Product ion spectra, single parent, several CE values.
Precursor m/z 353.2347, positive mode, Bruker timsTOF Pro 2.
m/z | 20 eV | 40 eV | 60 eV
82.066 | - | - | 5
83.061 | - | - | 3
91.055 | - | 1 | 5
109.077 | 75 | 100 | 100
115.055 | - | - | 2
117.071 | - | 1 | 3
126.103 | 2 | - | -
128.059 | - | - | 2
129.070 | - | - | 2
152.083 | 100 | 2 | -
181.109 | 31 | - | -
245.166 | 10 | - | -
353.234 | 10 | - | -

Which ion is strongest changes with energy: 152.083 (C7H10N3O+) at the low end, 109.077 (C6H9N2+) at the high end.
Which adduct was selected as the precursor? [M+H]+. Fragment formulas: 245.166 C15H21N2O+; 181.109 C8H13N4O+; 152.083 C7H10N3O+; 109.077 C6H9N2+. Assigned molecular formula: C21H28N4O. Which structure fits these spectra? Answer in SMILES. CC(NC(=O)N1CC2(CCCCC2)C1c1ccccc1)c1ccn(C)n1.
